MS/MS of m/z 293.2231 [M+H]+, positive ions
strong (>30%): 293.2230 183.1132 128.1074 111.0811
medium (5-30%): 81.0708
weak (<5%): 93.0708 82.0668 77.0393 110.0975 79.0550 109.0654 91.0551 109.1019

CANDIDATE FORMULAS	C14H29FN2O3 (-1.4 ppm), C17H28N2O2 (+2.6 ppm), C15H33O3P (-3.1 ppm), C12H26F2N6 (-9.8 ppm); 9 CHNOPSFCl formulas within 10 ppm
FORMULA	C17H28N2O2
SMILES	CC(C)(CNC(=O)NC1CC12CCOCC2)C1=CCCC1
NAME	1-[2-(cyclopent-1-en-1-yl)-2-methylpropyl]-3-{6-oxaspiro[2.5]octan-1-yl}urea
INSTRUMENT	Bruker timsTOF Pro 2
COLLISION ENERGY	20/40/60 eV combined
CCS	169.7
